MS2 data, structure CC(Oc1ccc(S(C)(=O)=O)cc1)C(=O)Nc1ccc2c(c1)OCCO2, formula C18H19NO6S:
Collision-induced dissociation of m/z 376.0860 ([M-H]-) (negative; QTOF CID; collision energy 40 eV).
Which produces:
m/z	intensidad (%)	asignación
92.0275	4	C6H4O-
108.0222	10	C6H4O2-
155.9888	32	C6H4O3S-
171.0126	100	C7H7O3S-
248.0386	2
276.0343	16
304.0656	2	C15H14NO4S-
